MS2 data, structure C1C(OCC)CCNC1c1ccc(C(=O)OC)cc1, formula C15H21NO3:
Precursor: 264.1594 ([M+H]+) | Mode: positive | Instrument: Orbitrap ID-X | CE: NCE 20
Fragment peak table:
x=45.0335 y=7, x=56.0494 y=2, x=58.0650 y=45, x=73.0646 y=44, x=102.0912 y=3, x=117.0697 y=3, x=129.0697 y=2, x=145.1011 y=8, x=149.0597 y=6, x=161.0596 y=7, x=175.0753 y=35, x=189.0909 y=64, x=193.0860 y=4, x=218.1175 y=95, x=221.1172 y=13, x=264.1593 y=100
